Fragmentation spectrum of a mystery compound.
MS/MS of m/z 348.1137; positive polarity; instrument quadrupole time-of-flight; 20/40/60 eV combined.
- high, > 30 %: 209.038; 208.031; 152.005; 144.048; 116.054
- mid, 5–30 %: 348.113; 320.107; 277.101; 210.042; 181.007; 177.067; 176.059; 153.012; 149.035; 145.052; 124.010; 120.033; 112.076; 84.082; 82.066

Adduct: [M+H]+
Neutral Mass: 347.1052
Fragments: 152.005 C4H2N5S+; 144.048 C6H10NOS+; 116.054 C5H10NS+; 112.076 C6H10NO+; 84.082 C5H10N+
Formula: C15H17N5O3S
Name: 3-{[1-(2,3-dihydro-1,4-benzodioxin-6-yl)-1H-1,2,3,4-tetrazol-5-yl]sulfanyl}azepan-2-one
Smiles: O=C1NCCCCC1Sc1nnnn1-c1ccc2c(c1)OCCO2
